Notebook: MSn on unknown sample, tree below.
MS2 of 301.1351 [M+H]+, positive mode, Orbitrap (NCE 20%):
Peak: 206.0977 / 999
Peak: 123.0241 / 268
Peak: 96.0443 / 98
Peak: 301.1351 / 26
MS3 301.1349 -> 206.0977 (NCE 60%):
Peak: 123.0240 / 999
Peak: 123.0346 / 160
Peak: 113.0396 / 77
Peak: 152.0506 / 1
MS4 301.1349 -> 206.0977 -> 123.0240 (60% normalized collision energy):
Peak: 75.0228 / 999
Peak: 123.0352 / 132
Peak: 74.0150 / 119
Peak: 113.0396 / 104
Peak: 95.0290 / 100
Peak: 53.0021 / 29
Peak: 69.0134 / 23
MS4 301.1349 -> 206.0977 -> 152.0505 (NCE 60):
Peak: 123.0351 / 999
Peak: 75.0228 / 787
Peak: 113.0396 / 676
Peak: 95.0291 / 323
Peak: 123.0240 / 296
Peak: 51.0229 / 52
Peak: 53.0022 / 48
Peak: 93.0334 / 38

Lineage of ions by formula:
C17H18FN2O2+ -(C5H5NO)-> C12H13FNO+ -(C5H9N)-> C7H4FO+
C17H18FN2O2+ -(C5H5NO)-> C12H13FNO+ -(C4H6)-> C8H7FNO+
1. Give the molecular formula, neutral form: C17H17FN2O2
2. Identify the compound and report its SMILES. O=C(c1ccccc1F)N1CCC(Oc2ccccn2)CC1
